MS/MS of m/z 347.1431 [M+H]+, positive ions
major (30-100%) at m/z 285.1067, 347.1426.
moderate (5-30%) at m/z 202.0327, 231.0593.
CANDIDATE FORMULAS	C18H22N2O3S (+2.1 ppm), C9H23ClN6O6 (-2.7 ppm), C13H28FO5PS (-6.0 ppm), C9H21F2N6O4P (+8.2 ppm), C11H23FN2O9 (-8.5 ppm); 79 CHNOPSFCl formulas within 10 ppm
FORMULA	C18H22N2O3S
FRAGMENTS	285.1067 C16H17N2OS+, 231.0593 C12H11N2OS+, 202.0327 C11H8NOS+
SMILES	O=C(c1csc(Cc2ccccc2)n1)N1CCC(OCCO)CC1
INSTRUMENT	Bruker timsTOF Pro 2
COLLISION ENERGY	20 eV
CCS	177.0
